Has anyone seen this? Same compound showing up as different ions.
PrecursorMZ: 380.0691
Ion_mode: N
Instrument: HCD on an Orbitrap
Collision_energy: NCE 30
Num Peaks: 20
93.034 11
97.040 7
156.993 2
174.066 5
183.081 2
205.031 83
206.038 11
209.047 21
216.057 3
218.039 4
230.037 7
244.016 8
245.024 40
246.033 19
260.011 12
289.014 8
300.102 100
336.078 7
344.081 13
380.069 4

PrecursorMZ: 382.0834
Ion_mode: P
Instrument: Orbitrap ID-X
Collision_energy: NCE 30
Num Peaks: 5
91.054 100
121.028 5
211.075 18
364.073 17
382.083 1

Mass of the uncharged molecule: 381.0764 from 380.0691 as [M-H]-, 381.0761 from 382.0834 as [M+H]+.
formula	C21H16ClNO4
fragments	from the [M+H]+ precursor, 364.073 C21H15ClNO3+, 211.075 C14H11O2+, 121.028 C7H5O2+, 91.054 C7H7+
smiles	O=C(Nc1ccc(Cl)c(C(=O)O)c1)c1ccc(OCc2ccccc2)cc1
